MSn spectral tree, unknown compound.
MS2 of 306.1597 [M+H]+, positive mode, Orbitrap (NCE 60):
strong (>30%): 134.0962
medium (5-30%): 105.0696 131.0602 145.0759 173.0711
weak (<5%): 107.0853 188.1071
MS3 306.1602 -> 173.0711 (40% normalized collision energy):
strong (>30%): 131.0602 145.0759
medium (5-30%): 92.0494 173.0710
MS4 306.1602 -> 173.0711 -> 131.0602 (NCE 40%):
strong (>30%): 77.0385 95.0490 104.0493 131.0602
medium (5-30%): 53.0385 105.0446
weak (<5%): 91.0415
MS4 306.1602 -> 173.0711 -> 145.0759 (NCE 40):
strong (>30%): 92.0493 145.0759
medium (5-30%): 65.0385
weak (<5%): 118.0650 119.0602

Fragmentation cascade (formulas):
C19H20N3O+ -(C9H11N)-> C10H9N2O+ -(C2H2O)-> C8H7N2+
C19H20N3O+ -(C9H11N)-> C10H9N2O+ -(CO)-> C9H9N2+
{"formula": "C19H19N3O", "smiles": "Cc1cccc(N2CC(c3nc4ccccc4[nH]3)CC2=O)c1C"}
